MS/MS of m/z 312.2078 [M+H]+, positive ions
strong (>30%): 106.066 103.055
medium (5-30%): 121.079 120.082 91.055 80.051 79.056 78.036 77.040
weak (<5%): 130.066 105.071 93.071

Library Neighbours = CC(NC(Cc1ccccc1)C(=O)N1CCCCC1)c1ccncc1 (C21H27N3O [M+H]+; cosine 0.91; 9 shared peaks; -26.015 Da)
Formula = C19H25N3O
Fragments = 120.082 C8H10N+; 106.066 C7H8N+; 103.055 C8H7+; 78.036 C5H4N+; 77.040 C6H5+
Diagnostic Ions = 91.055 = benzyl/tropylium, 77.040 = phenyl
Smiles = CC(NCC(c1ccccc1)N1CCOCC1)c1ccncc1
Name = [2-(morpholin-4-yl)-2-phenylethyl][1-(pyridin-4-yl)ethyl]amine
Instrument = Bruker timsTOF Pro 2
Collision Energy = 60 eV
Ccs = 173.2
